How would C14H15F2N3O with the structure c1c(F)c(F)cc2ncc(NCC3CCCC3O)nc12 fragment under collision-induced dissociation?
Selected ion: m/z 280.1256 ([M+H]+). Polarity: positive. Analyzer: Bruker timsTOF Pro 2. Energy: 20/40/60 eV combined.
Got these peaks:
DOMINANT (above 30% of base peak): [280.126 [C14H16F2N3O+]; 262.116 [C14H14F2N3+]; 194.053 [C9H6F2N3+]; 182.053 [C8H6F2N3+]; 165.026 [C8H3F2N2+]; 81.070 [C6H9+]]
INTERMEDIATE (5-30%): [166.023; 79.055 [C6H7+]]
CCS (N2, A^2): 160.8
